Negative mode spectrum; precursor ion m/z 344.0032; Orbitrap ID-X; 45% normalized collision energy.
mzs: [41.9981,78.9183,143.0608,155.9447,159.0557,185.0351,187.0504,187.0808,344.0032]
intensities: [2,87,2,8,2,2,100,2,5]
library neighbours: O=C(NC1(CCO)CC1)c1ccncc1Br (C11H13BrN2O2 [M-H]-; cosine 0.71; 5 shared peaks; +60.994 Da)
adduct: [M-H]-
formula: C15H12BrN3O2
groups: amide, lactam, benzene ring, pyridine, aryl bromide
name: 5-BROMO-N-(2-OXO-1,2,3,4-TETRAHYDROQUINOLIN-6-YL)PYRIDINE-3-CARBOXAMIDE
smiles: O=C1CCc2cc(NC(=O)c3cncc(Br)c3)ccc2N1
